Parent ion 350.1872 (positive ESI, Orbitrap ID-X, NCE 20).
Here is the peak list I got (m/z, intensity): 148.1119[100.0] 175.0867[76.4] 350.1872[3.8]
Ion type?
[M+H]+
Neutral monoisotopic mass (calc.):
349.1790
What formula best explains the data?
C21H23N3O2
Which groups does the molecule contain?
amide; lactam; aniline nitrogen; benzene ring
Q: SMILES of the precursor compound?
C1CNC(=O)c2cc(NCC(=O)N3c4ccccc4CCC3C)ccc21
Give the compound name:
7-{[2-(2-methyl-1,2,3,4-tetrahydroquinolin-1-yl)-2-oxoethyl]amino}-1,2,3,4-tetrahydroisoquinolin-1-one
